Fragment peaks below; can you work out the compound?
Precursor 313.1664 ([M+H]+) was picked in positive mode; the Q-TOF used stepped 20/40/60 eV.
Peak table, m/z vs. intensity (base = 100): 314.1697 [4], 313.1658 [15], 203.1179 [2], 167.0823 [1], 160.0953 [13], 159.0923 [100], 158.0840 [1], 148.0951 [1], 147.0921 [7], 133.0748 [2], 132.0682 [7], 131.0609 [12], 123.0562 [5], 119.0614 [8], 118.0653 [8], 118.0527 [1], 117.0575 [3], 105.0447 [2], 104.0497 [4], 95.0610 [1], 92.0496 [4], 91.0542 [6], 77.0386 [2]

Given [M+H]+, one obtains M = 313.1664 - 1.0073 = 312.1591 Da.
For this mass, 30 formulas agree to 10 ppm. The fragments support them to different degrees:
C17H20N4O2 +1.6 ppm, 97%
C14H21FN4O3 -2.1 ppm, 97%
C10H17FN10O +6.5 ppm, 97%
C14H24N4O2S -9.2 ppm, 97%
Tie-break: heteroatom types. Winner C17H20N4O2 (+1.6 ppm, RDBE 10); runner-up C14H21FN4O3 needs more element kinds.
Annotated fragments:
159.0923 C10H11N2+, loss of C7H10N2O2
147.0921 C9H11N2+, loss of C8H10N2O2
132.0682 C8H8N2+, loss of C9H13N2O2
131.0609 C8H7N2+, loss of C9H14N2O2
123.0562 C6H7N2O+, loss of C11H14N2O
119.0614 C7H7N2+, loss of C10H14N2O2
104.0497 C7H6N+, loss of C10H15N3O2
92.0496 C6H6N+, loss of C11H15N3O2
Rough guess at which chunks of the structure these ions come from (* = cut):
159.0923 *Cc1nc2ccccc2n1CC
147.0921 *c1nc2ccccc2n1CC
119.0614 *c1nc2ccccc2n1*
Spectrum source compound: CCn1c(CNc2ccc(OCCO)nc2)nc2ccccc21, C17H20N4O2.
